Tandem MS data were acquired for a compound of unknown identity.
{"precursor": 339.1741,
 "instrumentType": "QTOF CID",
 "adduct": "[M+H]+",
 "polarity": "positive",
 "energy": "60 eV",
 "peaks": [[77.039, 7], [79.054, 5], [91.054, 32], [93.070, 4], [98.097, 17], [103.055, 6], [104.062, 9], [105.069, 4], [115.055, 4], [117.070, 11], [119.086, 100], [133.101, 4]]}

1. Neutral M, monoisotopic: 338.1664
2. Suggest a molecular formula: C17H26N2O3S
3. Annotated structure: Cc1ccc(CCC(=O)N2CCC(CS(N)(=O)=O)CC2)c(C)c1
